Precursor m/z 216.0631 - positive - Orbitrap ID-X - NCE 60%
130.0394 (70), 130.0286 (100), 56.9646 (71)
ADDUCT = [M+Na]+
CANDIDATE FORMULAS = C10H11NO3 (-0.1 ppm), C8H13F2NS (+1.0 ppm), C5H12ClN5O (+4.4 ppm)
FORMULA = C10H11NO3
PRECURSOR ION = C10H11NNaO3+
FRAGMENTS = 130.0394 C7H7NaO+; 130.0286 C8H4NO+
GROUPS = carboxylic acid; amide; benzene ring
SMILES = CC(=O)N(C)c1ccccc1C(=O)O
